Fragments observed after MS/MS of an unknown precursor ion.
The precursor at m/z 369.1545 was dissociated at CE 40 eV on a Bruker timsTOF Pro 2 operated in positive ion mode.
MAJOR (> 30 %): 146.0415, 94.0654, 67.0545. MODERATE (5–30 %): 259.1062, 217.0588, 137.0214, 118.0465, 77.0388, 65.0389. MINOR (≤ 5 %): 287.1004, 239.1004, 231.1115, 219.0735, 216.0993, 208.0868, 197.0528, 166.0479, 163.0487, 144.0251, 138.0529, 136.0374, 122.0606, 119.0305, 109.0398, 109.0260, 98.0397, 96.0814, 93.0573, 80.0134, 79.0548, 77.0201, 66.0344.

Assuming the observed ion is [M+H]+, M is 369.1545 - 1.0073 = 368.1472 Da.
Elemental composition C17H19F3N4O2 (+3.3 ppm, RDBE 9), picked from 88 formulas within 10 ppm.
Formulas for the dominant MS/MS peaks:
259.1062 C12H14F3N2O+, loss of C5H6N2O
217.0588 C9H8F3N2O+, loss of C8H12N2O
146.0415 C6H6F2NO+, loss of C11H14FN3O
94.0654 C6H8N+, loss of C11H12F3N3O2
77.0388 C6H5+, loss of C11H15F3N4O2
67.0545 C5H7+, loss of C12H13F3N4O2
65.0389 C5H5+, loss of C12H15F3N4O2
Fragment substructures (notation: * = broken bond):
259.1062 *C1(C(F)(F)F)CCN(C(=O)C2(C#N)CC(C)C2)C1
94.0654 *C1(C#N)CC(C)C1
67.0545 *C1(*)CC(C)C1
65.0389 *C1(*)CC(C)C1
Note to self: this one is n1c(C2CC2)noc1C1(C(F)(F)F)CCN(C(=O)C2(C#N)CC(C)C2)C1, C17H19F3N4O2.
